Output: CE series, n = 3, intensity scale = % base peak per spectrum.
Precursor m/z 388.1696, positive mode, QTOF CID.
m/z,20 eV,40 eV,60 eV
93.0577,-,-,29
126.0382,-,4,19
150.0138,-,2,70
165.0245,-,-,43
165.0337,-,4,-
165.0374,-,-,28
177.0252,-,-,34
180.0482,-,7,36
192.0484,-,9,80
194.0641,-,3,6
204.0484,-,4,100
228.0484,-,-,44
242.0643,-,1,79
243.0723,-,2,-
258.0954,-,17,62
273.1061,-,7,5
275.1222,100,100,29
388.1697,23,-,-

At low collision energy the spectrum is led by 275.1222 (C15H19N2OS+); at high energy, 204.0484 (C11H10NOS+) takes over.
1. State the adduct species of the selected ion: [M+H]+
2. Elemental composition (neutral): C20H25N3O3S
3. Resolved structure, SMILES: COc1ccccc1-c1csc(C2CCN(C(=O)C(C)NC(C)=O)CC2)n1
4. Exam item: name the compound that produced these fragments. N-(1-{4-[4-(2-methoxyphenyl)-1,3-thiazol-2-yl]piperidin-1-yl}-1-oxopropan-2-yl)acetamide
